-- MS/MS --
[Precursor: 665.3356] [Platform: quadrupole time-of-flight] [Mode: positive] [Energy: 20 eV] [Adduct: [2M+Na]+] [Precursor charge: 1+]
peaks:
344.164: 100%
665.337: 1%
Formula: C21H23NO2
What's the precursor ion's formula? C42H46N2NaO4+
